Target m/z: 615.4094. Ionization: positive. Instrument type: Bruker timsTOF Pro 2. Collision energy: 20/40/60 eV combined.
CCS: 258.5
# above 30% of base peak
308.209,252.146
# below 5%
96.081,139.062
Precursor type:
[2M+H]+
MolecularFormula:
C15H25N5O2
Peak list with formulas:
308.209 C15H26N5O2+; 252.146 C11H18N5O2+
Structure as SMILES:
CN1CCC2OCCN(C(=O)c3ncn(C(C)(C)C)n3)C2C1
